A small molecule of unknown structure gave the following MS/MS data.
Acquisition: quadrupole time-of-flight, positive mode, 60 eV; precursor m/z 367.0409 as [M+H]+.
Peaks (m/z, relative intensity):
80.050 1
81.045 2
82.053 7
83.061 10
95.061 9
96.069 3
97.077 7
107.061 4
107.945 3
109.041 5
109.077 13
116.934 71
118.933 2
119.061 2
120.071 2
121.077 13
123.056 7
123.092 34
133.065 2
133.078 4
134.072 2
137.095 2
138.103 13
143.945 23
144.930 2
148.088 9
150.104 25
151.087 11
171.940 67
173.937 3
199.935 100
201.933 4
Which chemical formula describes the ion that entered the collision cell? C14H16BrN4O3+. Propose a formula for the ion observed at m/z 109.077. C6H9N2+. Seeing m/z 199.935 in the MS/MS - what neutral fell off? C8H13N3O. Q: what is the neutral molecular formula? C14H15BrN4O3. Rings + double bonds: 9. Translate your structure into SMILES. Cn1ccnc1C1OCCC1NC(=O)c1c[nH]c(=O)c(Br)c1.
